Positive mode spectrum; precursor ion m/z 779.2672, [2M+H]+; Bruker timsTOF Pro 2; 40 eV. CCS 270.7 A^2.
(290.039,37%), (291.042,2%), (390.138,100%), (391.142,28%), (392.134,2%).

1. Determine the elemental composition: C20H21ClFN3O2
2. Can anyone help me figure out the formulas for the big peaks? 390.138 C20H22ClFN3O2+
